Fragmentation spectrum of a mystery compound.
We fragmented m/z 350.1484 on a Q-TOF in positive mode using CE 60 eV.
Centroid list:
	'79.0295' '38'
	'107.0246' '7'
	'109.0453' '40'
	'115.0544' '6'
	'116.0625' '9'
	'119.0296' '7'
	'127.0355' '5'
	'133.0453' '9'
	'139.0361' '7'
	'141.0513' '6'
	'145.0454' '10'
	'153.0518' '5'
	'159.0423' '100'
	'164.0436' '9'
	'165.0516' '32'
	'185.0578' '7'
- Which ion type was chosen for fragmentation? [M+H]+
- neutral_monoisotopic_mass: 349.1402
- The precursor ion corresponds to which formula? C18H19F3N3O+
- Can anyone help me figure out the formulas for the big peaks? 185.0578 C10H8F3+; 165.0516 C10H7F2+; 159.0423 C8H6F3+; 127.0355 C7H5F2+; 109.0453 C7H6F+; 107.0246 C5H3N2O+; 79.0295 C4H3N2+
- What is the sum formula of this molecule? C18H18F3N3O
- List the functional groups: amide; benzene ring; trifluoromethyl
- What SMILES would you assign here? O=C(NCC1(c2cccc(C(F)(F)F)c2)CCCC1)c1cnccn1
